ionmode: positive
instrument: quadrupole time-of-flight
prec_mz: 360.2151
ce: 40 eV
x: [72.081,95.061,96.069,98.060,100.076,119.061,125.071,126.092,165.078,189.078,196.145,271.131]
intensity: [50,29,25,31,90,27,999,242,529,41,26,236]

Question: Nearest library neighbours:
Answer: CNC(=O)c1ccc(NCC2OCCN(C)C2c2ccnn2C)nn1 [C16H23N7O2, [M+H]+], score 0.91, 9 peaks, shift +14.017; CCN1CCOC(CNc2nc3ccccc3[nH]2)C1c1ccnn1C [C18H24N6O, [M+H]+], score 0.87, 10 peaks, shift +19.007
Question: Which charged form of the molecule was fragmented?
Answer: [M+H]+
Question: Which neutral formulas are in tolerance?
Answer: C17H25N7O2 (+2.4 ppm), C13H30FN3O7 (+2.9 ppm), C22H27F2NO (+4.9 ppm), C13H31ClFN5O3 (-5.9 ppm); 35 CHNOPSFCl formulas within 10 ppm
Question: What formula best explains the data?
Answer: C17H25N7O2
Question: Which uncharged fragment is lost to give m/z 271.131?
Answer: C4H11NO
Question: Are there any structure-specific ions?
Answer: 100.076 = methylene-morpholinium
Question: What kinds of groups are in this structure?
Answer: amide; tertiary amine; morpholine; pyrazole
Question: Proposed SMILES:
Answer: CCN1CCOC(CNc2ccc(C(=O)NC)nn2)C1c1ccnn1C
